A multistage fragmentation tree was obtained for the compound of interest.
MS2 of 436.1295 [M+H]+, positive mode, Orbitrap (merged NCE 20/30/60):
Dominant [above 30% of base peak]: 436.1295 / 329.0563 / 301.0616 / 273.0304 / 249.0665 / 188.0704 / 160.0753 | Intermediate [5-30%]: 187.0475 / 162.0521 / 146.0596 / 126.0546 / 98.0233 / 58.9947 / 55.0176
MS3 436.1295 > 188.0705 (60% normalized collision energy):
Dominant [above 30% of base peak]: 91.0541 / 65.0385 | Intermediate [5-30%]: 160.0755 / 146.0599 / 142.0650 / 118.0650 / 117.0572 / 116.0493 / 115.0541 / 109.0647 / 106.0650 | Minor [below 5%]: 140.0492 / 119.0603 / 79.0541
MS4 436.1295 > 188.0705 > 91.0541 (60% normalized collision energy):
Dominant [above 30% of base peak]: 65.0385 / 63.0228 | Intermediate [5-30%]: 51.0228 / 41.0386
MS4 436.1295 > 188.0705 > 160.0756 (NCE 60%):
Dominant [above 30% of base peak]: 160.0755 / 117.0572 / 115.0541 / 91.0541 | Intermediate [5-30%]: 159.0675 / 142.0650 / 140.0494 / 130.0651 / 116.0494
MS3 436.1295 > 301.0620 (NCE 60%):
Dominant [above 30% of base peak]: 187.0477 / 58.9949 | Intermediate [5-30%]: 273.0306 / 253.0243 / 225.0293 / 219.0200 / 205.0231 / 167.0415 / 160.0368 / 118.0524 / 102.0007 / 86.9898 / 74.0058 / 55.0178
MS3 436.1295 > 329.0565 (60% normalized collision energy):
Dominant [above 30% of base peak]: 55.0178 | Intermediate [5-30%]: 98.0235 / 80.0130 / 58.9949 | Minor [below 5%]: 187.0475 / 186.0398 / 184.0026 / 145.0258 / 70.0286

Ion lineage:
C21H21F3N3O2S+ -(C10H11F3N2S)-> C11H10NO2+ -(C4H3NO2)-> C7H7+
C21H21F3N3O2S+ -(C10H11F3N2S)-> C11H10NO2+ -(CO)-> C10H10NO+
C21H21F3N3O2S+ -(C8H9NO)-> C13H12F3N2OS+
C21H21F3N3O2S+ -(C7H9N)-> C14H12F3N2O2S+
Q: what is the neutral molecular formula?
C21H20F3N3O2S
Predicted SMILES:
CCN1C(=O)C(CC(=O)Nc2cccc(C)c2)SC1=Nc1cccc(C(F)(F)F)c1
